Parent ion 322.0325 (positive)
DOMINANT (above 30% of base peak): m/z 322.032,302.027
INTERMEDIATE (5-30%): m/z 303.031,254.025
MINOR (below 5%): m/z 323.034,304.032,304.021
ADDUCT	[M+Na]+
FORMULA	C13H11F2NO3S
FRAGMENTS	302.027 C13H10FNNaO3S+
SMILES	COc1ccc(NC(=O)c2ccsc2)cc1OC(F)F
INSTRUMENT	Bruker timsTOF Pro 2
COLLISION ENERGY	20 eV
CCS	170.2
